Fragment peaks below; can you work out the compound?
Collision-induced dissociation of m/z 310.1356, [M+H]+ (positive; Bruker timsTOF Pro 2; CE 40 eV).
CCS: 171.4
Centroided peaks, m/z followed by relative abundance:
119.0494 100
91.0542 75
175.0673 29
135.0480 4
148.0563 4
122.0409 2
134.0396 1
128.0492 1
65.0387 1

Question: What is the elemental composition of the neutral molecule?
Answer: C18H16FN3O
Question: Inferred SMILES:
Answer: Cc1ccccc1C(=O)NCc1ccn(-c2ccccc2F)n1
Question: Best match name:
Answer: N-{[1-(2-fluorophenyl)-1H-pyrazol-3-yl]methyl}-2-methylbenzamide
